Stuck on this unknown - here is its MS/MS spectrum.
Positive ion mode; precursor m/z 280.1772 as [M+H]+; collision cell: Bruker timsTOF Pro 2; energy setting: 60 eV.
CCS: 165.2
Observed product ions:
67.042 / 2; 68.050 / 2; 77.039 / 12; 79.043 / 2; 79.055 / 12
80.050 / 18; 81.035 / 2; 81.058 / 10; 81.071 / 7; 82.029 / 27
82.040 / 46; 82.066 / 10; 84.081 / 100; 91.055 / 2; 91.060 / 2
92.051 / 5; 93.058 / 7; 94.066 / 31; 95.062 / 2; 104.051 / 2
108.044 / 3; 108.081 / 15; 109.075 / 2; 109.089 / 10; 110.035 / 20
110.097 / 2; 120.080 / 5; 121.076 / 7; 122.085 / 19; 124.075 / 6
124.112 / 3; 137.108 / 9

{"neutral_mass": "279.1695", "precursor_ion": "C13H22N5O2+", "fragments": "122.085 C7H10N2+, 110.035 C4H4N3O+, 108.081 C7H10N+, 94.066 C6H8N+, 84.081 C5H10N+, 82.040 C3H4N3+, 82.029 C4H4NO+, 80.050 C5H6N+", "diagnostic_ions": "84.081 = tetrahydropyridinium (piperidine type)", "formula": "C13H21N5O2", "rdbe": "6", "groups": "amide, piperidine", "smiles": "CCNC(=O)CC1CCCCN1C(=O)c1cnnn1C", "name": "N-ethyl-2-[1-(1-methyl-1H-1,2,3-triazole-5-carbonyl)piperidin-2-yl]acetamide"}
